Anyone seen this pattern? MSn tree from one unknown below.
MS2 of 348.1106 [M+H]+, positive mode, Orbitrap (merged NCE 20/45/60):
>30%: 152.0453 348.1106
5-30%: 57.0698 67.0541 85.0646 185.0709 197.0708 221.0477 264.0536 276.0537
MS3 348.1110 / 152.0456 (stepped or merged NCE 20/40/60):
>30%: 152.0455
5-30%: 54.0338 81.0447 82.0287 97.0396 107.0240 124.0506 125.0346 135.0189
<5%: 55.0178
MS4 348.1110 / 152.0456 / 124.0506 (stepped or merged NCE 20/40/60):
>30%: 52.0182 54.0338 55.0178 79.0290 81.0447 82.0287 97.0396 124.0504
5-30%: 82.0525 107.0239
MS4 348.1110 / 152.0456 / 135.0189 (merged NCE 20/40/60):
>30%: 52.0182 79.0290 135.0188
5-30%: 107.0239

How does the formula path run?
C17H19ClN3O3+, minus C11H13ClO gives C6H6N3O2+, minus CO gives C5H6N3O+
C17H19ClN3O3+, minus C11H13ClO gives C6H6N3O2+, minus H3N gives C6H3N2O2+
- So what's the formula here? C17H18ClN3O3
- Structure, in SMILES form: O=C1NC2=C(C(=O)N(CC3CCCO3)C2)C(c2ccccc2Cl)N1
